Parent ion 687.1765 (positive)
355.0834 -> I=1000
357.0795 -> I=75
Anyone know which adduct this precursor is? [2M+Na]+
Top-ranked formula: C17H17ClN2O3
MS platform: Bruker timsTOF Pro 2
CE: 40 eV
Collision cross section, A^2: 240.2
